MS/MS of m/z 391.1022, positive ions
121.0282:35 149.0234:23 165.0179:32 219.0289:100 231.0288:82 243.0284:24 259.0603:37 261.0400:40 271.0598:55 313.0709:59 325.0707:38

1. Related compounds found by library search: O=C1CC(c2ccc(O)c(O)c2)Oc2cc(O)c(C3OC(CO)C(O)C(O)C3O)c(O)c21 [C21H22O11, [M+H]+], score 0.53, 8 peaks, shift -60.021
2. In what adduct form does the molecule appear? [M+H-H2O]+
3. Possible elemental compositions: C19H20O10 (-0.4 ppm), C15H16F4N4O5 (-0.5 ppm), C16H21FO11 (-3.2 ppm), C26H14F2N2O (-4.7 ppm); 106 CHNOPSFCl formulas within 5 ppm
4. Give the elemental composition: C19H20O10
5. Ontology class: Carbohydrates and carbohydrate conjugates
6. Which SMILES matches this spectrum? O=C(c1ccc(O)cc1)c1c(O)cc(O)c(C2OC(CO)C(O)C(O)C2O)c1O
7. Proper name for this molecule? Iriflophenone 3-C-glucoside
8. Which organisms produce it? Aquilaria sinensis
9. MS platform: Orbitrap ID-X
10. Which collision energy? NCE 30%
